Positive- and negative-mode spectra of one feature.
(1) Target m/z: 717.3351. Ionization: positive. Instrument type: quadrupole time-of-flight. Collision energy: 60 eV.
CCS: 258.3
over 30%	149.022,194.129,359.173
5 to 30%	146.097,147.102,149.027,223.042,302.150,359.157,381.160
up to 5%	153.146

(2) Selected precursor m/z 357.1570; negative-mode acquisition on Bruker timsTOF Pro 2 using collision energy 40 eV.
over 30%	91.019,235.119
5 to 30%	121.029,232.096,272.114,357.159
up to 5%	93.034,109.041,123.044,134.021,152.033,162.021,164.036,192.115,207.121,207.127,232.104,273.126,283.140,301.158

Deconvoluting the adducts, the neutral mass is 358.1639 from 717.3351 as [2M+H]+; 358.1643 from 357.1570 as [M-H]-.
formula: C18H22N4O4
fragments: from the [M-H]- precursor, 207.127 C10H15N4O-; 192.115 C10H14N3O-; 164.036 C8H6NO3-; 121.029 C7H5O2-; 91.019 C6H3O-
smiles: [nH]1nc(CC2CCCCC2NC(=O)c2cccc3c2OCO3)n(C)c1=O
